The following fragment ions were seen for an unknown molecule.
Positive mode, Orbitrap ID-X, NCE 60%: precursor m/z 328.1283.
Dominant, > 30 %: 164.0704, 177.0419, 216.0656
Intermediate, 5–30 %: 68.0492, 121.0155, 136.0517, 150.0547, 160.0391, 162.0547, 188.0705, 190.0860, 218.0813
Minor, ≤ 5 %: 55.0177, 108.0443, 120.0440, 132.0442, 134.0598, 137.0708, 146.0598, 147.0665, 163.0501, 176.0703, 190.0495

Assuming [M+H]+, subtracting the adduct gives 328.1283 - 1.0073 = 327.1210 Da for the neutral.
Tolerance 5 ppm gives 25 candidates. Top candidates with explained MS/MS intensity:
C12H18ClN7O2 -0.1 ppm, 99%
C11H18N7O3P +0.5 ppm, 100%
C10H14FN9O3 +2.0 ppm, 85%
C17H17N3O4 -2.7 ppm, 99%
C10H17N9O2S -4.8 ppm, 79%
Coverage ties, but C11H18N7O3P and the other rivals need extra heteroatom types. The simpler C17H17N3O4 is right (-2.7 ppm; RDBE 11).
Formulas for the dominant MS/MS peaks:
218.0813 C12H12NO3+, loss of C5H6N2O
216.0656 C12H10NO3+, loss of C5H8N2O
190.0860 C11H12NO2+, loss of C6H6N2O2
188.0705 C11H10NO2+, loss of C6H8N2O2
177.0419 C9H7NO3+, loss of C8H11N2O
164.0704 C9H10NO2+, loss of C8H8N2O2
162.0547 C9H8NO2+, loss of C8H10N2O2
160.0391 C9H6NO2+, loss of C8H12N2O2
68.0492 C4H6N+, loss of C13H12N2O4
Substructures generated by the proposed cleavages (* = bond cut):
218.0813 *C1CC(=O)N(c2ccc3c(c2)OCCO3)C1
216.0656 *C1CC(=O)N(c2ccc3c(c2)OCCO3)C1
177.0419 *C(=O)N(*)c1ccc2c(c1)OCCO2
164.0704 *CN(*)c1ccc2c(c1)OCCO2
What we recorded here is 4-(3-cyclopropyl-1,2,4-oxadiazol-5-yl)-1-(2,3-dihydro-1,4-benzodioxin-6-yl)pyrrolidin-2-one, with formula C17H17N3O4 and SMILES O=C1CC(c2nc(C3CC3)no2)CN1c1ccc2c(c1)OCCO2.
